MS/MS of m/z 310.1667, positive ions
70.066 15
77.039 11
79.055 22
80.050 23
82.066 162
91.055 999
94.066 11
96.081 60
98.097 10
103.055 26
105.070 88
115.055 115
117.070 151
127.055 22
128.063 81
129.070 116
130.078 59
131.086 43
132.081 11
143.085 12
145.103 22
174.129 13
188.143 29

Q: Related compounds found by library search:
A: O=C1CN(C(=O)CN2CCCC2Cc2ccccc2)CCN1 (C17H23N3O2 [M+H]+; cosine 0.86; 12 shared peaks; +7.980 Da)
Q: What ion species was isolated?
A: [M+H]+
Q: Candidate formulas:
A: C17H19N5O (+1.5 ppm), C17H27NS2 (+3.0 ppm), C9H23N7O3S (+3.6 ppm), C16H24ClN3O (-4.4 ppm), C11H21F2N5O3 (-5.9 ppm); 21 CHNOPSFCl formulas within 10 ppm
Q: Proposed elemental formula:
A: C17H19N5O
Q: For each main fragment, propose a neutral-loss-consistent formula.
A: 117.070 C9H9+, 91.055 C7H7+, 82.066 C5H8N+
Q: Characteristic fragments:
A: 91.055 = benzyl/tropylium
Q: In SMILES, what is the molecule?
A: N#Cc1ncn(CC(=O)N2CCC(Cc3ccccc3)CC2)n1
Q: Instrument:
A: Bruker timsTOF Pro 2
Q: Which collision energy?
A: 60 eV
Q: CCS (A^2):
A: 184.5
